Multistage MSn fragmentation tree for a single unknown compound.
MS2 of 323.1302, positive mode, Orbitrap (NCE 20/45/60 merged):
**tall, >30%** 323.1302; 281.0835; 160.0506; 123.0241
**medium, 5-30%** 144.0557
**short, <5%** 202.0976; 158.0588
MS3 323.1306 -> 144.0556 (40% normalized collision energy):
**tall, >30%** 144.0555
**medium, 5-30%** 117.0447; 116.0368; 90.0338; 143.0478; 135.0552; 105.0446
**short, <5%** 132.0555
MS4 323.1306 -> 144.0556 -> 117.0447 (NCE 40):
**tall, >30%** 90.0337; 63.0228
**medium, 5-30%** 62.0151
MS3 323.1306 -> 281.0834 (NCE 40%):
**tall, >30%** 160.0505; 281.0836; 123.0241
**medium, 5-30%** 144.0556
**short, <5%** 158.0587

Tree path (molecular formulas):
C18H16FN4O+ -(C3H6)-> C15H10FN4O+
adduct	[M+H]+
formula	C18H15FN4O
smiles	CCCn1cnc2ccc(-c3noc(-c4ccccc4F)n3)cc21
name	6-[5-(2-FLUOROPHENYL)-1,2,4-OXADIAZOL-3-YL]-1-PROPYL-1H-1,3-BENZODIAZOLE
